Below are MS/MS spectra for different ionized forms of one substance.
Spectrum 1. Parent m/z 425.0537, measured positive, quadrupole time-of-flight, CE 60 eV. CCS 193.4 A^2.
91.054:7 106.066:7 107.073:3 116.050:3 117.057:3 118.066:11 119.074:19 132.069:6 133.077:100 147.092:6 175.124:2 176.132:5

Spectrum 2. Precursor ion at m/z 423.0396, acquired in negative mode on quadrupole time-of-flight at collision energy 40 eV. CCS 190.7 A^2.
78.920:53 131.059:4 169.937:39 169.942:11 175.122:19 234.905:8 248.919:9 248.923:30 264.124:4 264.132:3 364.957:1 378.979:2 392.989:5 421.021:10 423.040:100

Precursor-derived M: 424.0464 from 425.0537 as [M+H]+; 424.0469 from 423.0396 as [M-H]-.
Which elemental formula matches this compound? C18H21BrN2O3S
Can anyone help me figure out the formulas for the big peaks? from the [M+H]+ precursor, 133.077 C8H9N2+, 119.074 C8H9N+, 118.066 C8H8N+, 106.066 C7H8N+, 91.054 C7H7+
Please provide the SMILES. CCCN1Cc2cccc(NS(=O)(=O)c3cc(Br)cc(OC)c3)c2C1
